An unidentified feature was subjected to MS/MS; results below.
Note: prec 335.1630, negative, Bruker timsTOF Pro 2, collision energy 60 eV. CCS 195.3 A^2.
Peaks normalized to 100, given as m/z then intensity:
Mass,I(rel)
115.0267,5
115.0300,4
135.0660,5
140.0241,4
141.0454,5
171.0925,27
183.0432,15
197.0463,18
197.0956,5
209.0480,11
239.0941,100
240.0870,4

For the [M-H]- case the neutral comes to 335.1630 + 1.0073 = 336.1703 Da.
We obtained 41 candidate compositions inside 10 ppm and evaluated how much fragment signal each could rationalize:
C10H22ClFN10 +0.4 ppm, 91%
C18H20N6O +1.2 ppm, 98%
C15H21FN6O2 -2.2 ppm, 89%
C18H20N6O was retained as the molecular formula: +1.2 ppm, RDBE 12, best fragment agreement.
Formulas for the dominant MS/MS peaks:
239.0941 C13H11N4O-, loss of C5H8N2
209.0480 C11H5N4O-, loss of C7H14N2
171.0925 C11H11N2-, loss of C7H8N4O
141.0454 C9H5N2-, loss of C9H14N4O
135.0660 C6H7N4-, loss of C12H12N2O
Here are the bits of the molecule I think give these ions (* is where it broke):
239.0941 *c1ccc(C(=O)Nc2nnc(C3CC3)n2C)cc1*
171.0925 *c1ccc(N2CCCC2)c(C#N)c1
135.0660 *Nc1nnc(C2CC2)n1C
The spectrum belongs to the C18H20N6O compound Cn1c(NC(=O)c2ccc(N3CCCC3)c(C#N)c2)nnc1C1CC1.
